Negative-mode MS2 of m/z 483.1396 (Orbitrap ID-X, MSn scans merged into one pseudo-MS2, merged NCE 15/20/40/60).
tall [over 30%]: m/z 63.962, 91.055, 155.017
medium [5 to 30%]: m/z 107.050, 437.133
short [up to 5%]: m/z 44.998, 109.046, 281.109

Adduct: [M+HCOO]-
Formula: C24H23FN2O3S
Rdbe: 14
Groups: amide, aniline nitrogen, sulfonamide, benzene ring, aryl fluoride
Smiles: Cc1ccc(S(=O)(=O)N2CCCc3cc(NC(=O)Cc4ccc(F)cc4)ccc32)cc1
